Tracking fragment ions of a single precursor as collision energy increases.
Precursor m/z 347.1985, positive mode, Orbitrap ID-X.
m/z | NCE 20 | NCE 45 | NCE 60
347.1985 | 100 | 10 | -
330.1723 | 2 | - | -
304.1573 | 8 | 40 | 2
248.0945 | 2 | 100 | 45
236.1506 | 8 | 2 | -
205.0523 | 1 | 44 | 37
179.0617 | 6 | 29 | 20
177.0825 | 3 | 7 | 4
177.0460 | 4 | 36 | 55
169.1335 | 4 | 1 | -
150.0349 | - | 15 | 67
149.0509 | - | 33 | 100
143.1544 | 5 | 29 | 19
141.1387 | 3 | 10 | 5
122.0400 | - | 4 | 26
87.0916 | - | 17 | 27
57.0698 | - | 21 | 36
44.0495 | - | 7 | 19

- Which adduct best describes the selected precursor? [M+H]+
- For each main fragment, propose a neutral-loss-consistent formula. 304.1573 C15H19FN5O+; 248.0945 C11H11FN5O+; 205.0523 C9H6FN4O+; 143.1544 C8H19N2+; 141.1387 C8H17N2+; 87.0916 C4H11N2+; 57.0698 C4H9+; 44.0495 C2H6N+
- Formula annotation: C17H23FN6O
- Compound: {5-[(2-fluorophenyl)amino]-1H-1,2,3-triazol-4-yl}[4-(2-methylpropyl)piperazin-1-yl]methanone
- Translate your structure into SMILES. c1(Nc2ccccc2F)n[nH]nc1C(=O)N1CCN(CC(C)C)CC1
